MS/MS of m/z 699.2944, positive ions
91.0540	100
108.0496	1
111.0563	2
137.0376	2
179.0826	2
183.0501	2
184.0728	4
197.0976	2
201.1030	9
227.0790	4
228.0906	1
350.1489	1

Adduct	[2M+H]+
Formula	C20H19N3O3
Diagnostic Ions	91.0540 = benzyl/tropylium
Smiles	O=C(NCc1cccc(O)c1)Nc1ccc(OCc2ccccc2)nc1
Name	1-[6-(benzyloxy)pyridin-3-yl]-3-[(3-hydroxyphenyl)methyl]urea
Instrument	Bruker timsTOF Pro 2
Collision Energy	60 eV
Ccs	250.1
